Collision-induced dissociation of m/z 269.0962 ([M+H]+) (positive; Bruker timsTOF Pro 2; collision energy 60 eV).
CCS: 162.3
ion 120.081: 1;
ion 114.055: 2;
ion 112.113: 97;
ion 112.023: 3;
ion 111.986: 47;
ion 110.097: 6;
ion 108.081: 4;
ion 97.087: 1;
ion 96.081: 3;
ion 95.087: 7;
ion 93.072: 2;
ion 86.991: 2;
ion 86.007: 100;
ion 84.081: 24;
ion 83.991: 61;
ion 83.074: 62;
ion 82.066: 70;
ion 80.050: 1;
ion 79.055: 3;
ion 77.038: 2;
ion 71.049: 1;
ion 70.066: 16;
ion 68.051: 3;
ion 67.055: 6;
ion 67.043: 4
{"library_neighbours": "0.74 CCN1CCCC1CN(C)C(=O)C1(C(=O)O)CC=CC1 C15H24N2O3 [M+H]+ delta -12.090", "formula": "C12H16N2O3S", "fragments": "112.113 C7H14N+; 111.986 C4H2NOS+; 86.007 C3H4NS+; 84.081 C5H10N+; 83.991 C3H2NS+; 83.074 C5H9N+; 82.066 C5H8N+; 70.066 C4H8N+", "smiles": "CCCC1(C(=O)O)CCCN1C(=O)c1cncs1"}
